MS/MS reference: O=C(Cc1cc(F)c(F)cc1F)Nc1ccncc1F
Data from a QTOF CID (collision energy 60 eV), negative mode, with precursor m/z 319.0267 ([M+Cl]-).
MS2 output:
85.008[101]|91.031[109]|105.014[697]|111.035[115]|125.021[1000]|145.028[391]|151.002[91]|188.054[111]|242.024[115]
